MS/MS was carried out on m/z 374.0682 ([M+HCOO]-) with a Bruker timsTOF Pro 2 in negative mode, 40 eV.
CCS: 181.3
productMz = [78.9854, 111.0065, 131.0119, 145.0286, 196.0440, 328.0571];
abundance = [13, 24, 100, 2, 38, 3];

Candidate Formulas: C15H14F3NO2S (+0.8 ppm), C12H15F4NO3S (-2.7 ppm), C21H12FNS (+7.7 ppm); 78 CHNOPSFCl formulas within 10 ppm
Formula: C15H14F3NO2S
Fragments: 196.0440 C9H10NO2S-, 131.0119 C6H2F3-, 78.9854 CH3O2S-
Smiles: Cc1ccc(NCc2cc(F)c(F)c(F)c2)cc1S(C)(=O)=O
